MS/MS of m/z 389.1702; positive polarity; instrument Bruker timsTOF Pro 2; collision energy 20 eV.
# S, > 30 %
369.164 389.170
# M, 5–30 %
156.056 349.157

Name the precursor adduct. [M+H]+. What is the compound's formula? C19H19F3N6. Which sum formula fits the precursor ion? C19H20F3N6+. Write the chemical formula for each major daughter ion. 369.164 C19H19F2N6+, 349.157 C19H18FN6+, 156.056 C9H6N3+. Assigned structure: CN(Cc1cnc2ccc(C#N)cn12)CC1CCc2nc(C(F)(F)F)cn2C1.
